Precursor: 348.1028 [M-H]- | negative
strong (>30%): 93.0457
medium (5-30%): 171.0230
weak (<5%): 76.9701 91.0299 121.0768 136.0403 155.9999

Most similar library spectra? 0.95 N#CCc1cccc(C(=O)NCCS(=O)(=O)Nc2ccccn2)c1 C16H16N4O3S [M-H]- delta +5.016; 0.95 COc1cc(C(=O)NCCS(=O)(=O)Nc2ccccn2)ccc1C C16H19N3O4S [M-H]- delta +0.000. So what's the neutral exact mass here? 349.1096. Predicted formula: C16H19N3O4S. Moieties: amide, sulfonamide, benzene ring, pyridine. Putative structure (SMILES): CCOc1ccccc1C(=O)NCCS(=O)(=O)Nc1ccccn1. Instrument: Bruker timsTOF Pro 2. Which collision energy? 40 eV. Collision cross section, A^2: 177.2.
